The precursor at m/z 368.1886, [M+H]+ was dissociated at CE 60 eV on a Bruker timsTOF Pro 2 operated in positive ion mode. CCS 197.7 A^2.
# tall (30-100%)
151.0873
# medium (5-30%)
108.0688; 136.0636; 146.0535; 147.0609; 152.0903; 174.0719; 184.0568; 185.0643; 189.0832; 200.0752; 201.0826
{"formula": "C20H22FN5O", "smiles": "CC(C)c1cc(C(=O)N2CCc3c(ncn3-c3ccc(F)cc3)C2)nn1C"}
